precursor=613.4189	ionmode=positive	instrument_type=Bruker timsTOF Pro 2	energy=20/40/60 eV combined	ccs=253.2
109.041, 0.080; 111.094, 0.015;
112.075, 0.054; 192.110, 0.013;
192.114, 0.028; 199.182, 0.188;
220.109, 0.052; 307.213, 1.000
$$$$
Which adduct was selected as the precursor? [2M+H]+. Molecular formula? C16H26N4O2. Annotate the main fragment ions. 307.213 C16H27N4O2+, 220.109 C11H14N3O2+, 199.182 C11H23N2O+, 112.075 C6H10NO+, 109.041 C5H5N2O+. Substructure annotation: amide; piperidine; imidazole. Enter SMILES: Cc1nc(C(=O)N2CCC(C(=O)NC(C)C(C)C)CC2)c[nH]1. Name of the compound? 1-(2-methyl-1H-imidazole-4-carbonyl)-N-(3-methylbutan-2-yl)piperidine-4-carboxamide.
